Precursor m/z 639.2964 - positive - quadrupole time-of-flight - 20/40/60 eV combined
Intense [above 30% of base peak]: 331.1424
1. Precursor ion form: [2M+Na]+
2. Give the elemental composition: C19H20N2O2
3. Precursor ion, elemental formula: C38H40N4NaO4+
